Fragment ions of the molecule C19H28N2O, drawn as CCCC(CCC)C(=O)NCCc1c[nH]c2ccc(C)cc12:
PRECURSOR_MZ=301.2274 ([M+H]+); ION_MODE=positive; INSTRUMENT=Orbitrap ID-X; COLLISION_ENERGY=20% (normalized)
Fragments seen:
strong (>30%): 158.096 [C11H12N+]
medium (5-30%): 57.070 [C4H9+] 175.123 [C11H15N2+] 284.201 [C19H26NO+] 301.228 [C19H29N2O+]
weak (<5%): 99.117 [C7H15+]
